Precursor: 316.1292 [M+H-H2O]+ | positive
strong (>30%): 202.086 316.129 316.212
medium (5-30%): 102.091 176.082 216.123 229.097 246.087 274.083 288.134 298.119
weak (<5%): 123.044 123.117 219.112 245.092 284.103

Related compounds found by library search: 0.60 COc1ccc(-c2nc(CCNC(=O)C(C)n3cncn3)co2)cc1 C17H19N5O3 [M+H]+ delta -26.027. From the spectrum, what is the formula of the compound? C16H19N3O5. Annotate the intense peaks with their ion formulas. 288.134 C15H18N3O3+, 274.083 C13H12N3O4+, 229.097 C13H13N2O2+, 176.082 C9H10N3O+, 102.091 C5H12NO+. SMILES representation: COC1=Cc2c(nc3n(c2=O)C(C)C(=O)NC3(O)C(C)C)OC=C1. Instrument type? Orbitrap ID-X. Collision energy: 20% (normalized).
